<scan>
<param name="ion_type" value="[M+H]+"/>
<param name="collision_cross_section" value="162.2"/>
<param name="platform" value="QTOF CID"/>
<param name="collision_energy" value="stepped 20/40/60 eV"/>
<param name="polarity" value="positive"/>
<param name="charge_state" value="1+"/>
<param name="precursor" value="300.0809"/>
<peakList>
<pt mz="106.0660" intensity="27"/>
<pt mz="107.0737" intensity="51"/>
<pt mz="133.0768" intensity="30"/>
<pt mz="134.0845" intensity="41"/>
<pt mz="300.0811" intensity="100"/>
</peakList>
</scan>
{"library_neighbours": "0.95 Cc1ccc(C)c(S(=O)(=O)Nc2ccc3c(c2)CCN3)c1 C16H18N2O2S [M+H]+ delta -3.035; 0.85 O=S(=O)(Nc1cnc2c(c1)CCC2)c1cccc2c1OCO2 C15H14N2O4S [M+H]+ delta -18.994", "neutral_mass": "299.0728", "formula": "C15H13N3O2S", "precursor_ion": "C15H14N3O2S+", "smiles": "N#Cc1cccc(S(=O)(=O)Nc2ccc3c(c2)CCN3)c1", "name": "3-cyano-N-(2,3-dihydro-1H-indol-5-yl)benzene-1-sulfonamide"}
